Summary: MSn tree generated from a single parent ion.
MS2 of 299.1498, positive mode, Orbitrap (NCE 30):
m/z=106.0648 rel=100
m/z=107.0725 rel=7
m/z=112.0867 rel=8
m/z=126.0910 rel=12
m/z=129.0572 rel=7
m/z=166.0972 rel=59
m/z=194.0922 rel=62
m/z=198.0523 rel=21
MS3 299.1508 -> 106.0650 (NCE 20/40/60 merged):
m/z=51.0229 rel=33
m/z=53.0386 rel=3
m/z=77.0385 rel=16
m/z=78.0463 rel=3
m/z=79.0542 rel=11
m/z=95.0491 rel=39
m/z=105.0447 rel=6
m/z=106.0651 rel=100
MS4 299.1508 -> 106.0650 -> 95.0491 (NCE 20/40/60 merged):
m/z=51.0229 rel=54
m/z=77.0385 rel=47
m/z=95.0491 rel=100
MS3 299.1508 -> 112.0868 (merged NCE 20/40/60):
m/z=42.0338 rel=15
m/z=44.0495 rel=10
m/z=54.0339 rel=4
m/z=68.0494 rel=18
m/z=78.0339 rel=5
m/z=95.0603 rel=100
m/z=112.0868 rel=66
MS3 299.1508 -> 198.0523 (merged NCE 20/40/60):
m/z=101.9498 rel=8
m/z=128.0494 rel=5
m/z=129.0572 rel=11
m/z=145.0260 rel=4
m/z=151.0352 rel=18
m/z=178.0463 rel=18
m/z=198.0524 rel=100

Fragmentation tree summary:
C16H19N4O2+ -(C9H11N3O2)-> C7H8N+
C16H19N4O2+ -(C11H9NO2)-> C5H10N3+
Precursor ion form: [M+H]+. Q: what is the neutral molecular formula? C16H18N4O2. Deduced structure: Cc1n[nH]c(C)c1NC(=O)C1CC(=O)N(c2ccccc2)C1.
